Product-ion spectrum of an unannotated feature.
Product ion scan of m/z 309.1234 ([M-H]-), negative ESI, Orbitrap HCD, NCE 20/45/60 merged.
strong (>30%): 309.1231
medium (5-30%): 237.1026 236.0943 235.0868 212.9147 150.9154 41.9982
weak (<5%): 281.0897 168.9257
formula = C18H18N2O3
rdbe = 11
groups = ester, lactam, benzene ring
smiles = CCOC(=O)c1c(C)[nH]c(C=C2C(=O)Nc3ccccc32)c1C
name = VEGF Receptor 2 Kinase Inhibitor I
